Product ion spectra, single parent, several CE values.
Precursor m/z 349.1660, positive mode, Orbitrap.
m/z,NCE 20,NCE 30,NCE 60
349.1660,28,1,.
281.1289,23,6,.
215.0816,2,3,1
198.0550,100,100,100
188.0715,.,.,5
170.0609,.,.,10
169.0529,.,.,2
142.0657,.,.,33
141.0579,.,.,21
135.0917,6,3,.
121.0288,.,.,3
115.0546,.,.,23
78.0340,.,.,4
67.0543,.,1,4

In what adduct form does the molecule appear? [M+H]+. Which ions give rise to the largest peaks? 281.1289 C17H17N2O2+, 198.0550 C12H8NO2+, 142.0657 C10H8N+, 141.0579 C10H7N+. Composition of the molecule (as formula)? C20H20N4O2. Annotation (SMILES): O=C(NC1CC(Cn2cccn2)C1)c1ccc(Oc2cccnc2)cc1.
